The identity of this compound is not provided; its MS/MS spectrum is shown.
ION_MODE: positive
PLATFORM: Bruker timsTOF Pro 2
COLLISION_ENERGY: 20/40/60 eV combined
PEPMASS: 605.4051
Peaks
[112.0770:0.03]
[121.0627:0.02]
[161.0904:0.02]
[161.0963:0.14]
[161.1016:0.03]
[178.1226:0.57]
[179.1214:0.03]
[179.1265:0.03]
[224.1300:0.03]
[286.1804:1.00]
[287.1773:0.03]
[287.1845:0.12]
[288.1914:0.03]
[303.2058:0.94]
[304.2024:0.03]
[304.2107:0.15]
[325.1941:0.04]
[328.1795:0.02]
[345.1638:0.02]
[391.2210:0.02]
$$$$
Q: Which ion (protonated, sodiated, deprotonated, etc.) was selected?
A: [2M+H]+
Q: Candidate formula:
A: C18H26N2O2
Q: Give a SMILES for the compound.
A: COc1ccccc1C1CCCN1C(=O)C1CCCC(N)C1
